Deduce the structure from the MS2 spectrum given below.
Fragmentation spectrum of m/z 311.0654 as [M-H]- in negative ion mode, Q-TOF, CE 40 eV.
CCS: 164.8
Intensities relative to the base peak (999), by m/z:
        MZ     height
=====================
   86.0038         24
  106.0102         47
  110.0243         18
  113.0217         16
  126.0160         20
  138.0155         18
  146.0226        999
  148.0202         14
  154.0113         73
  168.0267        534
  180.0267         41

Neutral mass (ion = [M-H]-): 311.0654 + 1.0073 = 312.0727 Da.
Taking C14H11F3N2O3 from the 73 candidates at 10 ppm (+1.6 ppm error, RDBE 9).
Annotated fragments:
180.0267 C9H4F2NO-, loss of C5H6FNO2
168.0267 C8H4F2NO-, loss of C6H6FNO2
154.0113 C7H2F2NO-, loss of C7H8FNO2
146.0226 C6H3F3N-, loss of C8H7NO3
106.0102 C6HFN-, loss of C8H9F2NO3
Fragment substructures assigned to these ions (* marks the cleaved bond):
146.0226 *Nc1ccc(F)c(F)c1F
The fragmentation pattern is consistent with O=C(CCNC(=O)c1ccco1)Nc1ccc(F)c(F)c1F, formula C14H11F3N2O3.
